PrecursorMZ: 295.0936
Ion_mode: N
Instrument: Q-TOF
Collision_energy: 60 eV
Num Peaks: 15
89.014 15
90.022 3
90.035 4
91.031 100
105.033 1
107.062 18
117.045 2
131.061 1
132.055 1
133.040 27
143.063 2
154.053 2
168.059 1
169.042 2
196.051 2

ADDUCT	[M-H]-
FORMULA	C14H12N6O2
SMILES	CC(=O)Nc1cccc(NC(=O)c2ccc3nnnn3c2)c1
